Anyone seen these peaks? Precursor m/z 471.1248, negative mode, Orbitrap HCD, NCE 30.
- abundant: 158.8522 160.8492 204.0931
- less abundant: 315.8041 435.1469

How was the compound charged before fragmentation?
[M+Cl]-
Computed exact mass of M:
436.1547
What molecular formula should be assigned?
C23H21FN4O4
